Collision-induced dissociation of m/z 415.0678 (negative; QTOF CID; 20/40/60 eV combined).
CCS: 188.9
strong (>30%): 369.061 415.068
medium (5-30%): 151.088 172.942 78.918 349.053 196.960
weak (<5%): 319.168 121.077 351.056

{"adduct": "[M+HCOO]-", "precursor_ion": "C17H21BrFN2O4-", "fragments": "369.061 C16H19BrFN2O2-, 172.942 C6H3BrF-, 151.088 C8H11N2O-", "neutral_losses": "CH2O2 (formic acid from the adduct) to 369.061", "diagnostic_ions": "78.918 = bromide", "formula": "C16H20BrFN2O2", "smiles": "CC(NC(=O)NC1CC12CCOCC2)c1ccc(Br)cc1F"}
